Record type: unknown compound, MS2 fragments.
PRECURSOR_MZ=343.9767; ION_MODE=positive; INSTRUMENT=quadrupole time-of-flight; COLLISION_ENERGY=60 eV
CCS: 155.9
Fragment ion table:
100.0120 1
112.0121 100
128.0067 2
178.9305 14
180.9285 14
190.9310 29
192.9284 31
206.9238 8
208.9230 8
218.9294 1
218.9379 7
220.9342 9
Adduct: [M+H]+
Neutral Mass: 342.9689
Precursor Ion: C10H13BrF2NO3S+
Fragments: 190.9310 C6H2BrF2+, 112.0121 C6H2F2+
Formula: C10H12BrF2NO3S
Rdbe: 4
Groups: alcohol; sulfonamide; benzene ring; aryl fluoride; aryl bromide
Smiles: C(O)C(C)N(C)S(=O)(=O)c1ccc(F)c(Br)c1F
